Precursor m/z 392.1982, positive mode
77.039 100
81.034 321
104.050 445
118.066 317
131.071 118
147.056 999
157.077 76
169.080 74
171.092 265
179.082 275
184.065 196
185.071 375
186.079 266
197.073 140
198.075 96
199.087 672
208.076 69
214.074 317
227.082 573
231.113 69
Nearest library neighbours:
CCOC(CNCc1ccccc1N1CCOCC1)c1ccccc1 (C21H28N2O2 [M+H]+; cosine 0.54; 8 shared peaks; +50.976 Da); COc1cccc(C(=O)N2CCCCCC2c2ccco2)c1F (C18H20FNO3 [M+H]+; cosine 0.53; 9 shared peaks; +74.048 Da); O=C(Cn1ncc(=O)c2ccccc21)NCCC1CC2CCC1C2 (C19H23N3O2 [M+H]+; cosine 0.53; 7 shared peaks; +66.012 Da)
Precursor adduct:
[M+H]+
Formula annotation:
C23H25N3O3
What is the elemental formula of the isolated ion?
C23H26N3O3+
Substructure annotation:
amide, methoxy, aniline nitrogen, benzene ring, pyridine, furan
Structure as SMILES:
COCCc1ccnc(NC(=O)c2occc2CN2c3ccccc3CC2C)c1
MS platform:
Bruker timsTOF Pro 2
Energy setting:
60 eV
